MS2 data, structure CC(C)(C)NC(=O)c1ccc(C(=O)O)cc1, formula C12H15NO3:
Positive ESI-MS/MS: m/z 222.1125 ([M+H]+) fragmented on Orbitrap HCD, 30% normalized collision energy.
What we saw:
166.050 100 C8H8NO3+
149.023 36 C8H5O3+
222.112 26 C12H16NO3+
123.044 17 C7H7O2+
79.054 9 C6H7+
57.070 9 C4H9+
105.034 8 C7H5O+
44.013 4 CH2NO+
204.101 3 C12H14NO2+
